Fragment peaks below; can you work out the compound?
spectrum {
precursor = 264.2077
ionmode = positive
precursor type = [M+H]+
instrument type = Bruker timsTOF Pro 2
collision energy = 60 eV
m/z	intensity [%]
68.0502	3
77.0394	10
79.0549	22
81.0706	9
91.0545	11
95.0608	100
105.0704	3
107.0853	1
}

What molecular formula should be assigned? C15H25N3O
Present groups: secondary amine, pyrazole
In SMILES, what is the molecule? C1(NCc2c[nH]nc2C)CC(OCC)C12CCCC2
Known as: 3-ethoxy-N-[(3-methyl-1H-pyrazol-4-yl)methyl]spiro[3.4]octan-1-amine
